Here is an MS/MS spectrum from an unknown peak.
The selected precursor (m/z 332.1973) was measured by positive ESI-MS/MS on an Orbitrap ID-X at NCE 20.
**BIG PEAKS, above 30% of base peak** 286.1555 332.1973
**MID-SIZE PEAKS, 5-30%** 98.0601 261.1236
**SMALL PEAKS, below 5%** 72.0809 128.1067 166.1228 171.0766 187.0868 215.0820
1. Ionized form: [M+H]+
2. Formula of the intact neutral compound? C18H25N3O3
3. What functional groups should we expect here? ester; amide; pyridine; piperidine; pyrrolidine
4. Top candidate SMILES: c1cnc(N2CCC(C(=O)N3CCCC3)CC2)c(C(=O)OCC)c1
